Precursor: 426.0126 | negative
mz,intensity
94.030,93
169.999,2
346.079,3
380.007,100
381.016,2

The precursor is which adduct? [M+HCOO]-. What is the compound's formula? C15H16BrN3O2S. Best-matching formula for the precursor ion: C16H17BrN3O4S-. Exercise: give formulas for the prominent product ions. 380.007 C15H15BrN3O2S-, 94.030 C5H4NO-. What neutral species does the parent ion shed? CH2O2 (formic acid from the adduct) to 380.007. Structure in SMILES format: O=C(NCc1cc(Br)cs1)N1CCC(Oc2ccncc2)C1. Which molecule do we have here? (3R)-N-[(4-bromothiophen-2-yl)methyl]-3-(pyridin-4-yloxy)pyrrolidine-1-carboxamide. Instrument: Bruker timsTOF Pro 2. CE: 20 eV. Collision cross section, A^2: 193.9.
